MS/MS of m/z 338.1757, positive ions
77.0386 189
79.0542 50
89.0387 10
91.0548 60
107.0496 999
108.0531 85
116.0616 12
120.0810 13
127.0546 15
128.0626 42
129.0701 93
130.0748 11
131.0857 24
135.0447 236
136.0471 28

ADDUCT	[M+H]+
CANDIDATE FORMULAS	C16H26F3NOS (-0.9 ppm), C18H24FNO4 (-1.5 ppm), C21H23NO3 (+1.9 ppm), C15H24N5O2P (+4.9 ppm); 36 CHNOPSFCl formulas within 10 ppm
FORMULA	C21H23NO3
GROUPS	carboxylic acid; amide; benzene ring
SMILES	CN(Cc1ccc(C(=O)O)cc1)C(=O)CC1CCc2ccccc2C1
INSTRUMENT	Bruker timsTOF Pro 2
COLLISION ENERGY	60 eV
CCS	184.2
